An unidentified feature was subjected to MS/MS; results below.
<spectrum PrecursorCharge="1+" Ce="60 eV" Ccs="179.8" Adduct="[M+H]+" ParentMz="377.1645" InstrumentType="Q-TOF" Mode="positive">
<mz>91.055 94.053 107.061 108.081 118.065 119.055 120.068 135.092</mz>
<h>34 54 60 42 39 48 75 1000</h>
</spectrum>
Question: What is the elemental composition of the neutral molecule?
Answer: C18H24N4O3S
Question: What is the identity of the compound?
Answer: 3-{[N-({5H,6H,7H,8H-imidazo[1,2-a]pyridin-2-yl}methyl)methanesulfonamido]methyl}-N-methylbenzamide
Question: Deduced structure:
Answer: CNC(=O)c1cccc(CN(Cc2cn3c(n2)CCCC3)S(C)(=O)=O)c1
